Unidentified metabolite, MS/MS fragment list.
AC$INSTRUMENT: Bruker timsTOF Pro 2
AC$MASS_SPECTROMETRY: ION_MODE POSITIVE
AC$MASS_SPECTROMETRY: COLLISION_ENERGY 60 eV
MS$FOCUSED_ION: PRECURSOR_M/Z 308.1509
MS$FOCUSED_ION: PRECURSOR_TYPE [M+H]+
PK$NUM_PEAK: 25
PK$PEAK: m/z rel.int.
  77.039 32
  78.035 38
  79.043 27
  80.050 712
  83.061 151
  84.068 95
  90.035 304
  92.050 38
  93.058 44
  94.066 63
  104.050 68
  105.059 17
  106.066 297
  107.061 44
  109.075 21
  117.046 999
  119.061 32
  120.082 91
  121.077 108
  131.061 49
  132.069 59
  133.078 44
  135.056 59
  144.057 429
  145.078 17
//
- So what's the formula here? C17H17N5O
- Can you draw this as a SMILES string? Cc1nc(C(=O)N2CCNC(c3ccncc3)C2)ccc1C#N
